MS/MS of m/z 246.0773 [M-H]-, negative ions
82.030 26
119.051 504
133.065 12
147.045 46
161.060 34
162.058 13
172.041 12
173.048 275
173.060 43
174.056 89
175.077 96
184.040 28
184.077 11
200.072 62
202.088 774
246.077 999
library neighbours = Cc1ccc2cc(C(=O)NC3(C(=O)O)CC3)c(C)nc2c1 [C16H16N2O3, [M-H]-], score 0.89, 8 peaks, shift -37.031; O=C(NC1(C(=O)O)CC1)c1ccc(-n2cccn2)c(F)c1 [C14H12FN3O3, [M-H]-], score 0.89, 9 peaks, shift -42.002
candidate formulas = C13H13NO4 (+0.5 ppm), C5H15ClFN5O3 (-0.7 ppm), C8H16F3NO2S (-3.3 ppm), C8H14ClN5O2 (+3.9 ppm), C10H14FNO5 (-4.1 ppm); 13 CHNOPSFCl formulas within 10 ppm
formula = C13H13NO4
fragments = 202.088 C12H12NO2-, 200.072 C12H10NO2-, 174.056 C10H8NO2-, 173.048 C10H7NO2-, 119.051 C8H7O-
smiles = O=C(NC1(C(=O)O)CC1)c1ccc2c(c1)CCO2
instrument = Bruker timsTOF Pro 2
collision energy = stepped 20/40/60 eV
ccs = 164.0
